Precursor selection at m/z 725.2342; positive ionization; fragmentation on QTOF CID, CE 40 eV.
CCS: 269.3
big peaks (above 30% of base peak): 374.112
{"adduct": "[2M+Na]+", "formula": "C19H17N3O4"}
